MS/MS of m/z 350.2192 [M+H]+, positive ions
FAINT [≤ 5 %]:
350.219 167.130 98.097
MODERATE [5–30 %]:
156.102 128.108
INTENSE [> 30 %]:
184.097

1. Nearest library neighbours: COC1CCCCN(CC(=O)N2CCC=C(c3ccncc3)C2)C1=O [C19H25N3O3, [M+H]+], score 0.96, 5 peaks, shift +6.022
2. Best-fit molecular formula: C17H27N5O3
3. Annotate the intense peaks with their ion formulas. 184.097 C9H14NO3+, 156.102 C8H14NO2+, 128.108 C7H14NO+
4. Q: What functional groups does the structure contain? amide; lactam; methoxy; piperazine; pyrazole
5. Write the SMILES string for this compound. C1(OC)CCCCN(CC(=O)N2CCN(c3cnn(C)c3)CC2)C1=O
6. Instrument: Bruker timsTOF Pro 2
7. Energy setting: 20 eV
8. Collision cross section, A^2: 177.9
